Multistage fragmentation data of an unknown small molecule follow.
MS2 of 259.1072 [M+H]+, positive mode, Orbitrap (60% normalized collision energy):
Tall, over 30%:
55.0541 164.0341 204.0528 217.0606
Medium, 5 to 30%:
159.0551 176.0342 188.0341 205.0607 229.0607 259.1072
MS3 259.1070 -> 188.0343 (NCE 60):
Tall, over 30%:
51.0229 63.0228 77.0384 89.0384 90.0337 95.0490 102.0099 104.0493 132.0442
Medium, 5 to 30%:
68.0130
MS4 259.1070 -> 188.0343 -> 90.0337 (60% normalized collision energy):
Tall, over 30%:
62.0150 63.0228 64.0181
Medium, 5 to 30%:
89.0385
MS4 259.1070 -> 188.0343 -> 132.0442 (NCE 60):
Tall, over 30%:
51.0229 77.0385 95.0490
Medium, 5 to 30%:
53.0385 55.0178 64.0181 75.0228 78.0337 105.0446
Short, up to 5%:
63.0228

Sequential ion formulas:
C14H15N2O3+ -(C4H9N)-> C10H6NO3+ -(C2O2)-> C8H6NO+
Formula	C14H14N2O3
Smiles	O=C(O)c1ccc2c(=O)n3c(nc2c1)CCCCC3
